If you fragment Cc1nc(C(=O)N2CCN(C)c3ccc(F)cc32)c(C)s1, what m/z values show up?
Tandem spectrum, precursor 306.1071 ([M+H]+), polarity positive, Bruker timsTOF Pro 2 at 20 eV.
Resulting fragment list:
140.017 / 100
142.014 / 6
165.083 / 5
166.090 / 3
306.107 / 13
CCS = 165.1
